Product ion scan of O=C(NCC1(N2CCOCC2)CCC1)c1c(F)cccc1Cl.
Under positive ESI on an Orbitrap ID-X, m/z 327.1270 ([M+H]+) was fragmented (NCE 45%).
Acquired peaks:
{67.054, 3}; {88.075, 11}; {126.091, 2}; {138.071, 2}; {154.122, 3}; {156.985, 100}; {174.012, 13}; {240.059, 5}
